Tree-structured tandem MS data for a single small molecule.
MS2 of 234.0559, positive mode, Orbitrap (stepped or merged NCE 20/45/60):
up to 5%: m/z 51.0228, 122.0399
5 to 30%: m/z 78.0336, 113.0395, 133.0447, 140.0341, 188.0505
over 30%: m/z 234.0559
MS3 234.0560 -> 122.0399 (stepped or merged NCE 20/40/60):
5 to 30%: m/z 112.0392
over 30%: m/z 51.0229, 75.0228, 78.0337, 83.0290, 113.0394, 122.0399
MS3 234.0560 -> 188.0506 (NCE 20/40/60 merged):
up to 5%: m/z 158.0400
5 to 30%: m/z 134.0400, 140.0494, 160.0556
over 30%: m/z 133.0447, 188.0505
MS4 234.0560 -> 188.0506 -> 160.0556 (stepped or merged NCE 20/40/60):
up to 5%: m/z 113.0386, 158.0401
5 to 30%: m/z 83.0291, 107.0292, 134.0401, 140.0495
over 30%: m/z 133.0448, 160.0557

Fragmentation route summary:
C12H9FNO3+ -(CH2O2)-> C11H7FNO+ -(CO)-> C10H7FN+
Adduct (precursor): [M+H]+
Anyone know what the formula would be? C12H8FNO3
Assigned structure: O=C(O)c1ccc(=O)n(-c2cccc(F)c2)c1
